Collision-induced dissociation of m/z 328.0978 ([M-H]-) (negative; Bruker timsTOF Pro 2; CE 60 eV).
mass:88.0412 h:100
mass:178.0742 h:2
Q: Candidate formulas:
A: C13H17ClFN5O2 (-1.2 ppm), C13H19N3O5S (+1.6 ppm), C10H17F6NO4 (-3.3 ppm), C11H24NO6PS (-3.4 ppm), C15H20ClNO5 (+6.3 ppm); 61 CHNOPSFCl formulas within 10 ppm
Q: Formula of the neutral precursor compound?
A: C13H19N3O5S
Q: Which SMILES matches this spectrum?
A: CN(C)C(=O)Oc1cccc(NS(=O)(=O)N2CCOCC2)c1
Q: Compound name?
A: 3-[(morpholine-4-sulfonyl)amino]phenyl N,N-dimethylcarbamate
